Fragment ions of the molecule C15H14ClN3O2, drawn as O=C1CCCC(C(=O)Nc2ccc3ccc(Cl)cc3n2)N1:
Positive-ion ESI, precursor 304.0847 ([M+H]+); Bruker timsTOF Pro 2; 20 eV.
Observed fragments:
tall: 179.0374 [C9H8ClN2+] 304.0855 [C15H15ClN3O2+]
medium: 98.0607 [C5H8NO+] 259.0641 [C14H12ClN2O+] 287.0605 [C15H12ClN2O2+]
short: 286.0748 [C15H13ClN3O+]
